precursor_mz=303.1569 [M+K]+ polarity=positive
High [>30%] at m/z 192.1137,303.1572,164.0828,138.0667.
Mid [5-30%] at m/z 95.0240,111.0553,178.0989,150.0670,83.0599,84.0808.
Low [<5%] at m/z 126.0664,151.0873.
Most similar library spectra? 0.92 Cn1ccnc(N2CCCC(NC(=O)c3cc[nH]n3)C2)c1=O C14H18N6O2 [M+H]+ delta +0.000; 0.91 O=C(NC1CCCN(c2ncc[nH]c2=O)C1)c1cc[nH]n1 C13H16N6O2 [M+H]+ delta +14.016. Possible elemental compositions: C14H24N4O (-4.8 ppm), C14H29FOS (+5.4 ppm), C11H25FN4O2 (-9.1 ppm); 6 CHNOPSFCl formulas within 10 ppm. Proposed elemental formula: C14H24N4O. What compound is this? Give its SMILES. Cn1cc(C(=O)NCCNC2CCCCCC2)cn1. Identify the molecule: N-[2-(cycloheptylamino)ethyl]-1-methyl-1H-pyrazole-4-carboxamide. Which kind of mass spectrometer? Bruker timsTOF Pro 2. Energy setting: 20/40/60 eV combined. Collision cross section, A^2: 167.0.
